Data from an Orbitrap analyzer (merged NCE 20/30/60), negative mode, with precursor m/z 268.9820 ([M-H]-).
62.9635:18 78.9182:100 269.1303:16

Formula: C11H11BrO3
Smiles: C1OCC1(CC(=O)O)c1cccc(Br)c1
